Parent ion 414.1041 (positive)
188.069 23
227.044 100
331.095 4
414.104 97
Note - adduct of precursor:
[M+Na]+
Molecular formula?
C19H16F3N3O3
Q: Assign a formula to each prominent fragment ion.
227.044 C10H8N2NaO3+
Chemical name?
N-{[5-(2,3-dihydro-1,4-benzodioxin-2-yl)-1,2,4-oxadiazol-3-yl]methyl}-3-(2,2,2-trifluoroethyl)aniline
Proposed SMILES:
FC(F)(F)Cc1cccc(NCc2noc(C3COc4ccccc4O3)n2)c1
Instrument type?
Bruker timsTOF Pro 2
Collision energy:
20/40/60 eV combined
CCS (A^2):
176.5
